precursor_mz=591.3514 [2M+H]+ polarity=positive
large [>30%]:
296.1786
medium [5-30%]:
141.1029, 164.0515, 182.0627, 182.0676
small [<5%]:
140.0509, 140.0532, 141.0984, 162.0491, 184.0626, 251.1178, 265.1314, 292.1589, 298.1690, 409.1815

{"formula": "C15H25N3OS", "precursor_ion": "C30H51N6O2S2+", "smiles": "CNCC1CCN(C(=O)c2sc(C)nc2CC(C)C)C1", "instrument": "Bruker timsTOF Pro 2", "collision_energy": "stepped 20/40/60 eV", "ccs": "265.3"}
